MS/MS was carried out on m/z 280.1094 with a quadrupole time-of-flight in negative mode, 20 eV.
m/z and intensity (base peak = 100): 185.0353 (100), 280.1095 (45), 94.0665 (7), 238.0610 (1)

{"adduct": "[M-H]-", "neutral_mass": "281.1164", "formula": "C16H15N3O2", "fragments": "185.0353 C10H5N2O2-; 94.0665 C6H8N-", "groups": "amide; nitrile; benzene ring; pyridine", "smiles": "CC1CC(C#N)(C(=O)Nc2ccc3cc[nH]c(=O)c3c2)C1", "name": "1-cyano-3-methyl-N-(1-oxo-1,2-dihydroisoquinolin-7-yl)cyclobutane-1-carboxamide"}
